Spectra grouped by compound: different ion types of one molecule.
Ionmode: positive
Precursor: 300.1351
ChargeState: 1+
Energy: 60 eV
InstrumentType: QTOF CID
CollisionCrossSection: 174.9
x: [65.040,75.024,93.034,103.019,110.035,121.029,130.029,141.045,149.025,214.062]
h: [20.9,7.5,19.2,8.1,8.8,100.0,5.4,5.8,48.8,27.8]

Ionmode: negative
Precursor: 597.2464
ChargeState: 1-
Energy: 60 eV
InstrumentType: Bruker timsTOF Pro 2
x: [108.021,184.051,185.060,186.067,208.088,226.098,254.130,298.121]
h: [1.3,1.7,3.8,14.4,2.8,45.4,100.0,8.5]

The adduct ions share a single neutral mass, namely 299.1278 from 300.1351 as [M+H]+, 299.1268 from 597.2464 as [2M-H]-.
Molecular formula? C16H17N3O3
Fragment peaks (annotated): from the [M+H]+ precursor, 214.062 C11H8N3O2+, 149.025 C8H5O3+, 121.029 C7H5O2+, 110.035 C4H4N3O+, 93.034 C6H5O+
Output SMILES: O=C(O)c1cccc(C(=O)Nc2ccnn2CC2CCC2)c1
